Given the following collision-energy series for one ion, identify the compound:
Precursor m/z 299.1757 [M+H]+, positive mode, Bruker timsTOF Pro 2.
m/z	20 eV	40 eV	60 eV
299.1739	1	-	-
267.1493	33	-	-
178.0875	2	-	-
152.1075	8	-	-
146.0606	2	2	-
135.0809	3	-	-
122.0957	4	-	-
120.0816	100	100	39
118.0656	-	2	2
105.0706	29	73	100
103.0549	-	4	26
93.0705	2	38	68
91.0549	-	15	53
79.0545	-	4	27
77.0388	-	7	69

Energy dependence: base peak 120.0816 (C8H10N+) at low CE -> 105.0706 (C8H9+) at high CE.
Fragments: 267.1493 C17H19N2O+, 120.0816 C8H10N+, 105.0706 C8H9+, 103.0549 C8H7+, 93.0705 C7H9+, 91.0549 C7H7+, 79.0545 C6H7+, 77.0388 C6H5+
Formula: C18H22N2O2
Smiles: COCc1ccccc1CNC(=O)NCc1cccc(C)c1
